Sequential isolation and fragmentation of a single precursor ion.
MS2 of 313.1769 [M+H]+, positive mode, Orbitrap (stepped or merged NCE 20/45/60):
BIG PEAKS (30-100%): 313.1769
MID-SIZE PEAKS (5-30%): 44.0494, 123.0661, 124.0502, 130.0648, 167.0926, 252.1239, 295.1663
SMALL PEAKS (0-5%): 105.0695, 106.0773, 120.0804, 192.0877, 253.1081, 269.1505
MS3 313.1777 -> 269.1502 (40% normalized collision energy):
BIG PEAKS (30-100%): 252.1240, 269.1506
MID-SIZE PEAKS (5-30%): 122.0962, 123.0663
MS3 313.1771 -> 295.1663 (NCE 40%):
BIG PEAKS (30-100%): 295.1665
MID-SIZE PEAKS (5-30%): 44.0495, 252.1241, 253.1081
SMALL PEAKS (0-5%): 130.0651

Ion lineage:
C16H21N6O+ -(C2H4O)-> C14H17N6+
C16H21N6O+ -(H2O)-> C16H19N6+
{"formula": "C16H20N6O", "smiles": "Cc1cc(C)cc(Nc2nc(NCCO)c3cnn(C)c3n2)c1"}
